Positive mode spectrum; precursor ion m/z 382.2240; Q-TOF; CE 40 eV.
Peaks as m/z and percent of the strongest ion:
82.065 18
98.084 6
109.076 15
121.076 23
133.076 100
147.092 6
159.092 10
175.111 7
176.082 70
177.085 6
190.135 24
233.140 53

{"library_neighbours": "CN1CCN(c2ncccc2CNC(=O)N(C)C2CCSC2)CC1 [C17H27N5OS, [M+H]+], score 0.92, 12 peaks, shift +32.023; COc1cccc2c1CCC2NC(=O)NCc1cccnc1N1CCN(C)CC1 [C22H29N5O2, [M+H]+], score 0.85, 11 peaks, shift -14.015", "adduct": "[M+H]+", "candidate_formulas": "C21H27N5O2 (+0.7 ppm), C18H31ClF3N3 (+2.3 ppm), C13H32ClN9S (-5.9 ppm), C19H26F3N5 (+7.1 ppm); 36 CHNOPSFCl formulas within 10 ppm", "formula": "C21H27N5O2", "fragments": "233.140 C12H17N4O+, 176.082 C9H10N3O+, 133.076 C8H9N2+", "rdbe": "11", "name": "3-[(1S,2R)-2-hydroxy-2,3-dihydro-1H-inden-1-yl]-1-{[2-(4-methylpiperazin-1-yl)pyridin-3-yl]methyl}urea", "smiles": "CN1CCN(c2ncccc2CNC(=O)NC2c3ccccc3CC2O)CC1"}
